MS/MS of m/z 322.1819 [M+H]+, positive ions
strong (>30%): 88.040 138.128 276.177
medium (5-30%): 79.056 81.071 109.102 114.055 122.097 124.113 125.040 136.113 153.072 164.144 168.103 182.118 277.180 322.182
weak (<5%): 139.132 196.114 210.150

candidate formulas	C18H24FNO3 (+1.9 ppm), C15H29Cl2N3 (+2.4 ppm), C15H28FNO3S (-8.6 ppm); 22 CHNOPSFCl formulas within 10 ppm
formula	C18H24FNO3
smiles	O=C(O)C1CC2CCCCC2N1CCCOc1ccc(F)cc1
instrument	Bruker timsTOF Pro 2
collision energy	40 eV
ccs	173.6
